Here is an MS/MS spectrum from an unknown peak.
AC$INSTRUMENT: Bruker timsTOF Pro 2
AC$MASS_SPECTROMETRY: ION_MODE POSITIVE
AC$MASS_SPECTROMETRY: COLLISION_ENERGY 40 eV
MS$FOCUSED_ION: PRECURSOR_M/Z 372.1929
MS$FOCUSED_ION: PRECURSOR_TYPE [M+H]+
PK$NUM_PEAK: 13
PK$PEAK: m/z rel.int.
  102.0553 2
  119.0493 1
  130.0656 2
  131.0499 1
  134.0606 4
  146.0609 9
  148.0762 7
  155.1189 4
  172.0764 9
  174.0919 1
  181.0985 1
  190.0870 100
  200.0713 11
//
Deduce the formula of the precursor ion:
C20H26N3O4+
The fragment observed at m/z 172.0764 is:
C11H10NO+
Assign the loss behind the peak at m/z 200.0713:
C8H16N2O2
Elemental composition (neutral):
C20H25N3O4
In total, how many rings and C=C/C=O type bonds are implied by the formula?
10
SMILES:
CC(O)(CN1Cc2ccccc2C1=O)C(=O)N1CC(NC(=O)C2CCC2)C1
